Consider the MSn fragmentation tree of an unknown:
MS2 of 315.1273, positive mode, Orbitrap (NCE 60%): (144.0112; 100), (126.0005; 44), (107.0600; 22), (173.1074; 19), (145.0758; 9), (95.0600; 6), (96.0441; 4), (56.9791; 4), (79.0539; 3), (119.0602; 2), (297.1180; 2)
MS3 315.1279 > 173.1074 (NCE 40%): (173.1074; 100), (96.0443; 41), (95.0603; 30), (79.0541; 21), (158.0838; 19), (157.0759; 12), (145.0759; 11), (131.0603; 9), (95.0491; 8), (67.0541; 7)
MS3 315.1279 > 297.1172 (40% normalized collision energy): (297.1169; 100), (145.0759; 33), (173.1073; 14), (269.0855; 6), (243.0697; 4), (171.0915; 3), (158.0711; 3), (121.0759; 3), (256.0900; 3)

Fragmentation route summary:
C16H19N4OS+ -(C5H6N2OS)-> C11H13N2+
C16H19N4OS+ -(H2O)-> C16H17N4S+
{"adduct": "[M+H]+", "formula": "C16H18N4OS", "smiles": "N1(C(=O)c2csc(C)n2)CCC2CN(c3ccccn3)CC21"}
